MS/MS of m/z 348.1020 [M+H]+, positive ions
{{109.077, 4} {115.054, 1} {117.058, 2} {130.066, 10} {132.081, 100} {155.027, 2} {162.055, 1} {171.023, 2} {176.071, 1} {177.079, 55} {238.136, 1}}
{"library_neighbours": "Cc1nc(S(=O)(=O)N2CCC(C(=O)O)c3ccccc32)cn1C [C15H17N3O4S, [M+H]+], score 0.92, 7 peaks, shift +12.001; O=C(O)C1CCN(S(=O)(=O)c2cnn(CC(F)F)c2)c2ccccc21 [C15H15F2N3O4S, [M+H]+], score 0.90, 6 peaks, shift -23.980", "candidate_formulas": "C16H17N3O4S (+2.2 ppm), C19H14ClN5 (+2.7 ppm), C9H17F3N5O4P (-6.6 ppm); 86 CHNOPSFCl formulas within 10 ppm", "formula": "C16H17N3O4S", "fragments": "177.079 C10H11NO2+; 132.081 C9H10N+; 130.066 C9H8N+", "smiles": "O=C(O)C1CCN(S(=O)(=O)c2cnc3n2CCC3)c2ccccc21", "instrument": "Bruker timsTOF Pro 2", "collision_energy": "40 eV", "ccs": "170.9"}
